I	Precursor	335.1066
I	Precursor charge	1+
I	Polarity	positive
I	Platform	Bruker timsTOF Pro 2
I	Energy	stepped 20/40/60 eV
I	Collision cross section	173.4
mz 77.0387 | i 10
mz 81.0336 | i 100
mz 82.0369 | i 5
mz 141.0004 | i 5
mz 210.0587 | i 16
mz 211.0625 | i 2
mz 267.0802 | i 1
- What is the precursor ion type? [M+H]+
- Exact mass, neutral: 334.0987
- Which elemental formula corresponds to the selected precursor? C16H19N2O4S+
- Fragment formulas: 210.0587 C10H12NO2S+, 141.0004 C6H5O2S+, 81.0336 C5H5O+, 77.0387 C6H5+
- m/z 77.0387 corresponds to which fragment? C6H5+
- what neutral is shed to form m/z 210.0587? C6H7NO2
- Which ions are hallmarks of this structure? 77.0387 = phenyl
- What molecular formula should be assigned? C16H18N2O4S
- RDBE: 9
- Which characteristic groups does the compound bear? amide; sulfonamide; benzene ring; pyrrolidine; furan
- Report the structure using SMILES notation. O=C(NCc1ccco1)C1CCCN1S(=O)(=O)c1ccccc1
